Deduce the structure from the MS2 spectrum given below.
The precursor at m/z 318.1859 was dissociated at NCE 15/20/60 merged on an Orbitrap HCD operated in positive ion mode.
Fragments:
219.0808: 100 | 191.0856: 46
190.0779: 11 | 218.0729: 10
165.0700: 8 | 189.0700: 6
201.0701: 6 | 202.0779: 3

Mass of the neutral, [M+H]+ basis: 318.1859 - 1.0073 = 317.1786 Da
Searched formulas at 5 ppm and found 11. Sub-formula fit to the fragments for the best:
C14H25ClFN5 +1.2 ppm, 53%
C22H23NO +2.1 ppm, 100%
C14H24F5NO +2.6 ppm, 96%
Top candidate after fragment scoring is C22H23NO at +2.1 ppm with RDBE 12.
Identify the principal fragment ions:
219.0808 C16H11O+, loss of C6H13N
218.0729 C16H10O+, loss of C6H14N
201.0701 C16H9+, loss of C6H15NO
191.0856 C15H11+, loss of C7H13NO
190.0779 C15H10+, loss of C7H14NO
189.0700 C15H9+, loss of C7H15NO
165.0700 C13H9+, loss of C9H15NO
Which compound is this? (E/Z)-BCI, C22H23NO, SMILES O=C1C(=Cc2ccccc2)C(NC2CCCCC2)c2ccccc21.
